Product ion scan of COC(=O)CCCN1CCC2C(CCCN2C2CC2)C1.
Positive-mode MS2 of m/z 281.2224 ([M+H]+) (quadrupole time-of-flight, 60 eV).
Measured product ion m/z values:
Product m/z | 101.060 | 70.066 | 98.060 | 96.081 | 124.113 | 80.049 | 77.038 | 112.112 | 110.097 | 94.065 | 68.050 | 84.081 | 67.054 | 82.066 | 69.035 | 91.055
norm. int. | 100 | 30 | 28 | 24 | 17 | 17 | 16 | 12 | 11 | 10 | 10 | 8 | 8 | 7 | 7 | 6
label | C5H9O2+ | C4H8N+ | C5H8NO+ | C6H10N+ | C8H14N+ | C5H6N+ | C6H5+ | C7H14N+ | C7H12N+ | C6H8N+ | C4H6N+ | C5H10N+ | C5H7+ | C5H8N+ | C4H5O+ | C7H7+
Ion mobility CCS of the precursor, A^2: 166.5
